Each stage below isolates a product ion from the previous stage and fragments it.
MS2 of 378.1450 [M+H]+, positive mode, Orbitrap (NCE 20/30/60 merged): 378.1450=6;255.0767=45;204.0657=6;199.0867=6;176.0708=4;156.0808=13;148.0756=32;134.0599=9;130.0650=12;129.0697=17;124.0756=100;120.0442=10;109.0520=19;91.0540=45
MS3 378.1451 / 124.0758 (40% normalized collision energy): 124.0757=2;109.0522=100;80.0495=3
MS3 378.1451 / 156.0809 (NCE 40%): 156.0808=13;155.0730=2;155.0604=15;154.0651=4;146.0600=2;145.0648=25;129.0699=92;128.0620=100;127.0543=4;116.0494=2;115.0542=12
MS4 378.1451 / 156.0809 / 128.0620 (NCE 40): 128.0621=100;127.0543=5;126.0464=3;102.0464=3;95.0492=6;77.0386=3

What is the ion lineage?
C21H20N3O4+, minus C14H10N2O3 gives C7H10NO+
1. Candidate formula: C21H19N3O4
2. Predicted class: Carboxylic acids and derivatives / Amino acids, peptides, and analogues
3. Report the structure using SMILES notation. C1(NC(=O)c2cc(Cc3ccccc3)on2)COc2ccccc2N(C)C1=O
